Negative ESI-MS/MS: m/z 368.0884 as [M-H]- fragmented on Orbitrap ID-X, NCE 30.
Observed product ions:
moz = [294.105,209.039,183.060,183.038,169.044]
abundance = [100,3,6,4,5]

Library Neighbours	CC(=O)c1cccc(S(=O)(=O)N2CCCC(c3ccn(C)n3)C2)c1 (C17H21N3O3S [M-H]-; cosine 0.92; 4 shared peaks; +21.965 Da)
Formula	C16H17F2N3O3S
Fragments	209.039 C9H9N2O2S-, 183.060 C8H11N2OS-, 169.044 C7H9N2OS-
Smiles	c1cc(NC(=O)CSc2nc(CCC)cc(=O)[nH]2)ccc1OC(F)F
Name	MMP-9-IN-1
